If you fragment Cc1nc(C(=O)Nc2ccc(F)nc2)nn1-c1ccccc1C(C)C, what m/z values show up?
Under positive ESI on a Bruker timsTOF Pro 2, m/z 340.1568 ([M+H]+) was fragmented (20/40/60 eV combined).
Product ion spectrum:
strong (>30%): 228.1138 340.1578
medium (5-30%): 91.0544 119.0615 158.0967
weak (<5%): 77.0388 115.0546 117.0567 118.0643 131.0642 143.0705 159.0929
CCS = 187.3
